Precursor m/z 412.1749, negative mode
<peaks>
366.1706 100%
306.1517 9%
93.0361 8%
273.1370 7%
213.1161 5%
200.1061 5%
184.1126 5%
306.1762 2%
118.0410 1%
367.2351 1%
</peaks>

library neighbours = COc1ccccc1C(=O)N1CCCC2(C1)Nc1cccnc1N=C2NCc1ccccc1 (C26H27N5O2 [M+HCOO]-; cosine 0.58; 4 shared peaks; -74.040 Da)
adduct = [M+HCOO]-
neutral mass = 367.1784
formula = C22H25NO4
fragments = 366.1706 C22H24NO4-; 306.1517 C20H20NO2-; 213.1161 C14H15NO-; 200.1061 C13H14NO-; 184.1126 C13H14N-; 93.0361 C6H5O-
name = methyl 1-[4-(phenoxymethyl)benzamido]cyclohexane-1-carboxylate
smiles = COC(=O)C1(NC(=O)c2ccc(COc3ccccc3)cc2)CCCCC1
instrument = Bruker timsTOF Pro 2
collision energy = 20/40/60 eV combined
ccs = 208.8
